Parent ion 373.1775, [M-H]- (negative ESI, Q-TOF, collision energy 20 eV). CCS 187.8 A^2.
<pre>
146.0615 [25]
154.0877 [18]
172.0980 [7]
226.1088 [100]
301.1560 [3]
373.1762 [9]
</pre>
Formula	C20H26N2O5
Fragments	301.1560 C17H21N2O3-; 226.1088 C11H16NO4-; 172.0980 C8H14NO3-; 154.0877 C8H12NO2-; 146.0615 C9H8NO-
Smiles	c1cccc2c1CCC(=O)N2CCC(=O)N(CCC(=O)O)CC1CCCO1
Name	3-[3-(2-oxo-1,2,3,4-tetrahydroquinolin-1-yl)-N-[(oxolan-2-yl)methyl]propanamido]propanoic acid
